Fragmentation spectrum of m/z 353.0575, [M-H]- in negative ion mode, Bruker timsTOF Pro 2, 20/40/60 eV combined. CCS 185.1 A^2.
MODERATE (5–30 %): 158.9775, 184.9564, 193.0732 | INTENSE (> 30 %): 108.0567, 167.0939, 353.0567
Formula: C15H16Cl2N4O2
Smiles: O=C(Cc1cc(Cl)ccc1Cl)NCC1CCC(c2ncn[nH]2)O1
Name: 2-(2,5-dichlorophenyl)-N-{[(2R,5S)-5-(1H-1,2,4-triazol-5-yl)oxolan-2-yl]methyl}acetamide
